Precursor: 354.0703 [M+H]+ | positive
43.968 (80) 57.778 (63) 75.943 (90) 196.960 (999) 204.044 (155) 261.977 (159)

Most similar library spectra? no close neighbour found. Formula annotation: C16H20BrNO3. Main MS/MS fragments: 196.960 C8H6BrO+. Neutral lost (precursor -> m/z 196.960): C8H15NO2. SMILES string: Cc1c(Br)cccc1C(=O)N1CCCC(CCC(=O)O)C1. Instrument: Bruker timsTOF Pro 2. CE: stepped 20/40/60 eV. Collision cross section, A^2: 190.0.
